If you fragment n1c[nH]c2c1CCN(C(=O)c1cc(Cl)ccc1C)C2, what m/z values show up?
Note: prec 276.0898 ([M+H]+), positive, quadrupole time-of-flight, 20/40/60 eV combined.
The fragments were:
(153.011 1.00) "C8H6ClO+",
(125.016 0.59) "C7H6Cl+",
(107.061 0.58) "C6H7N2+",
(276.091 0.52) "C14H15ClN3O+",
(80.050 0.31) "C5H6N+",
(170.037 0.13) "C8H9ClNO+",
(89.039 0.11) "C7H5+",
(95.061 0.07) "C5H7N2+",
(99.000 0.06),
(127.031 0.03) "C7H8Cl+",
(122.072 0.02) "C6H8N3+",
(91.055 0.02) "C7H7+"
Collision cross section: 170.6
